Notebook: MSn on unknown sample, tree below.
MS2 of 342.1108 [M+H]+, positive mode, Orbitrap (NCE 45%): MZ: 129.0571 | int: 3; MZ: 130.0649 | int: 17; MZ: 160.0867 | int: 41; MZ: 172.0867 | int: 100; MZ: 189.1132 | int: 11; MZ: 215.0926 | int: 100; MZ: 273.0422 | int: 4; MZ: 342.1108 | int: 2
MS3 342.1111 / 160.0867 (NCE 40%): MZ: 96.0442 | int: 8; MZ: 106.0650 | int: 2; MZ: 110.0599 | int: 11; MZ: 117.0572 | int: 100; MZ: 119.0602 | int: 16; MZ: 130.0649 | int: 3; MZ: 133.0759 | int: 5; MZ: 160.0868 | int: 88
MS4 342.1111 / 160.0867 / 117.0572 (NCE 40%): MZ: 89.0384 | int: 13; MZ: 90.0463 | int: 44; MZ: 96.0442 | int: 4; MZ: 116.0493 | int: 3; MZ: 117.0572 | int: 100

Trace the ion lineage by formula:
C17H17ClN5O+, minus C8H7ClN2O gives C9H10N3+, minus CH3N2 gives C8H7N+
formula: C17H16ClN5O
smiles: Cn1nc(-c2ccccn2)cc1CNC(=O)Nc1ccccc1Cl
